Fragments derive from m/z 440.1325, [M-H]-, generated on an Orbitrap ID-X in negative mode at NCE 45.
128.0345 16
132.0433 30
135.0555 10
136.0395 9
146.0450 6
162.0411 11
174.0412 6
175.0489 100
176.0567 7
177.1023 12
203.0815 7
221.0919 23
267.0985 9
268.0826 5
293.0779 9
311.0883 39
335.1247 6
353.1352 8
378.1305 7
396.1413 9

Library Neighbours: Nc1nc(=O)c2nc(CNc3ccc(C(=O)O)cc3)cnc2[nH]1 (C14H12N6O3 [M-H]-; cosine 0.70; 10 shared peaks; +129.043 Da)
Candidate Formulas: C19H19N7O6 (+0.2 ppm), C12H24F4N5O6P (-0.6 ppm), C21H24N5O2PS (+2.1 ppm), C22H18F3N5O2 (-3.4 ppm), C10H24ClF3N9O3P (+3.9 ppm); 110 CHNOPSFCl formulas within 5 ppm
Formula: C19H19N7O6
Fragments: 267.0985 C12H15N2O5-, 175.0489 C6H9NO5-, 132.0433 C5H8O4-
Rdbe: 14
Class: Organic acids and derivatives > Carboxylic acids and derivatives > Amino acids, peptides, and analogues
Np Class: Alkaloids > Pseudoalkaloids > pteridine alkaloids
Smiles: C(Nc1ccc(C(=O)NC(CCC(=O)O)C(=O)O)cc1)c1cnc2[nH]c(N)nc(=O)c2n1
Name: 2-((4-((2-Amino-4-Oxo-1H-Pteridin-6-Yl)Methylamino)Benzoyl)Amino)Pentanedioic Acid
